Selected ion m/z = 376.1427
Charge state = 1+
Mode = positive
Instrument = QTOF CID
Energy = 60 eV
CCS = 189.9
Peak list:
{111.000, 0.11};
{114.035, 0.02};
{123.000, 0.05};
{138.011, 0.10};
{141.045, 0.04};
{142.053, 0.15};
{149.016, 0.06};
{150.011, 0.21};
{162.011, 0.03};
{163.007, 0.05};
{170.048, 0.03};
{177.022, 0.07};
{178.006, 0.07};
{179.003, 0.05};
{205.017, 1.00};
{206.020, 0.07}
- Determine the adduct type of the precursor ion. [M+H]+
- Write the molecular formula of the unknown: C19H22ClN3O3
- What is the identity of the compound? 11-[1-(3-chlorophenyl)-1H-pyrazole-4-carbonyl]-3,8-dioxa-11-azaspiro[5.6]dodecane
- Predicted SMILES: O=C(c1cnn(-c2cccc(Cl)c2)c1)N1CCOCC2(CCOCC2)C1
